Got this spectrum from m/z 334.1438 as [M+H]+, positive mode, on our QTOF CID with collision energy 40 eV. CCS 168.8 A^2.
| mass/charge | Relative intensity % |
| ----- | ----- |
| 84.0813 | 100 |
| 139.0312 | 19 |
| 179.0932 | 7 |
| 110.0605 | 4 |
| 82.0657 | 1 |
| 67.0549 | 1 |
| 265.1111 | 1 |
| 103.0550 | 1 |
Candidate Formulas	C16H20ClN5O (+2.7 ppm), C17H15N7O (+8.2 ppm), C8H21F2N7O3S (-8.8 ppm), C10H25Cl2N5O3 (+9.2 ppm), C9H25ClN5O4P (+9.8 ppm); 54 CHNOPSFCl formulas within 10 ppm
Formula	C16H20ClN5O
Groups	urea; benzene ring; piperidine; aryl chloride
Smiles	c1cc(C)c(CNC(=O)N2CCCC(n3cncn3)C2)cc1Cl
Name	N-[(5-chloro-2-methylphenyl)methyl]-3-(1H-1,2,4-triazol-1-yl)piperidine-1-carboxamide
